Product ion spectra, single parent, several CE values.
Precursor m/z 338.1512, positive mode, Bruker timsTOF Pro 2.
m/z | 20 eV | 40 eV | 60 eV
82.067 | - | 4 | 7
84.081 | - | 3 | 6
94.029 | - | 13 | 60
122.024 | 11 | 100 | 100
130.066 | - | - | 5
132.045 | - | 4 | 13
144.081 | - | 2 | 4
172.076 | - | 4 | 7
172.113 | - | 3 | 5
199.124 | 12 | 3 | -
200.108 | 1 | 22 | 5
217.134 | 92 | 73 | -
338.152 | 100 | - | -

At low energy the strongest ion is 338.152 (C19H20N3O3+), but at high energy 122.024 (C6H4NO2+) outgrows it.
Question: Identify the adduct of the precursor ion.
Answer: [M+H]+
Question: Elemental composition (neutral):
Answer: C19H19N3O3
Question: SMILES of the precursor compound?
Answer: O=C1Nc2ccccc2C1C1CCN(C(=O)c2cccnc2O)CC1
